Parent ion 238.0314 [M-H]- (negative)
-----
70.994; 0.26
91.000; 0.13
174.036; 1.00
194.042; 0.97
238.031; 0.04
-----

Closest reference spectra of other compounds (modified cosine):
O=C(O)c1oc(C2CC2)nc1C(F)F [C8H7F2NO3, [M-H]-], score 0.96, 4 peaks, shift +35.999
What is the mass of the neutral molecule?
239.0394
Formulas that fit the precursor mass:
C5H8F2N5O2P (+1.3 ppm), C8H12Cl2FN3 (-2.3 ppm), C11H7F2NO3 (-3.0 ppm), C6H13N3O3S2 (-4.8 ppm); 11 CHNOPSFCl formulas within 5 ppm
What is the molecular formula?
C11H7F2NO3
Any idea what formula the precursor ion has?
C11H6F2NO3-
Functional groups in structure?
carboxylic acid; benzene ring
Enter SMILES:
O=C(O)c1oc(-c2ccccc2)nc1C(F)F
MS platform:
Orbitrap ID-X
Energy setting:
NCE 20%
